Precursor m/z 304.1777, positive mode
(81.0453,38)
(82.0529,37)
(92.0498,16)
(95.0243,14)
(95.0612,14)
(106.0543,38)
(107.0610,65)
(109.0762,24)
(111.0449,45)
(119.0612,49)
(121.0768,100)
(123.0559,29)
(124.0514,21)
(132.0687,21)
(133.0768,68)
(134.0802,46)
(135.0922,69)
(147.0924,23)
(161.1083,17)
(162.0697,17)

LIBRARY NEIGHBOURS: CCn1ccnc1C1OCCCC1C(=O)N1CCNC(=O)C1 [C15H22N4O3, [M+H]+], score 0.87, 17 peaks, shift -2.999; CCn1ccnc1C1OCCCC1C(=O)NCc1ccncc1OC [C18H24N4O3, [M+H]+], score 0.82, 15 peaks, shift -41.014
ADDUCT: [M+H]+
CANDIDATE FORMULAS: C13H26N3O3P (-2.5 ppm), C15H21N5O2 (+3.0 ppm), C10H21F4N5O (+7.3 ppm); 15 CHNOPSFCl formulas within 10 ppm
FORMULA: C15H21N5O2
FRAGMENTS: 135.0922 C8H11N2+; 133.0768 C8H9N2+; 121.0768 C7H9N2+
SMILES: CCn1ccnc1C1OCCCC1C(=O)Nc1ccn(C)n1
INSTRUMENT: Bruker timsTOF Pro 2
COLLISION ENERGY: 60 eV
CCS: 167.0
